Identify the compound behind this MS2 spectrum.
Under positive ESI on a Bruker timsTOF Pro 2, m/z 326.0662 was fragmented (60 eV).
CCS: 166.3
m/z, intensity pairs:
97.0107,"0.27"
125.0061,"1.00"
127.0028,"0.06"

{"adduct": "[M+H]+", "precursor_ion": "C15H14F2NO3S+", "formula": "C15H13F2NO3S", "rdbe": "9", "smiles": "COC(=O)C(NC(=O)c1sccc1C)c1cc(F)ccc1F"}
